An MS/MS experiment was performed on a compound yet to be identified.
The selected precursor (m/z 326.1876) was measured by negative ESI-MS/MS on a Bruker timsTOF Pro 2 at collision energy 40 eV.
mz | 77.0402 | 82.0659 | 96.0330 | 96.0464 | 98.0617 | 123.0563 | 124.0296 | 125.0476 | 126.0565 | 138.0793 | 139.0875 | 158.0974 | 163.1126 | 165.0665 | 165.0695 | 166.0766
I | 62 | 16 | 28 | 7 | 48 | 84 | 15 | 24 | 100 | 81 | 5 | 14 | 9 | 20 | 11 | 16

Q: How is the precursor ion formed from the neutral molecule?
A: [M-H]-
Q: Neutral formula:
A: C19H25N3O2
Q: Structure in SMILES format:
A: Cc1noc(C(C)C)c1NC(=O)N1CCCCC1c1ccccc1
